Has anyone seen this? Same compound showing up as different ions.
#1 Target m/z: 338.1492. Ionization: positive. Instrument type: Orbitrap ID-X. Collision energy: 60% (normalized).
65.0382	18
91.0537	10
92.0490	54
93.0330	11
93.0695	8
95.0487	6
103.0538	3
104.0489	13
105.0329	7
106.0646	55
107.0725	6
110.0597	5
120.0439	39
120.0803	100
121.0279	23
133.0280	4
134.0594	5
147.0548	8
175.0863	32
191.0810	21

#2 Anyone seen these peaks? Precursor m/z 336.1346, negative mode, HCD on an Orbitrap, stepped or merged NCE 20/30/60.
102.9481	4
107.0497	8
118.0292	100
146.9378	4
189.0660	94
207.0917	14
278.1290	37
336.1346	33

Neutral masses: 337.1419 from 338.1492 as [M+H]+, 337.1419 from 336.1346 as [M-H]-.
FORMULA	C19H19N3O3
FRAGMENTS	from the [M-H]- precursor, 278.1290 C17H16N3O-; 189.0660 C10H9N2O2-; 118.0292 C7H4NO-; 107.0497 C7H7O-
SMILES	CCc1nnc(-c2cccc(OCC(=O)Nc3ccccc3C)c2)o1
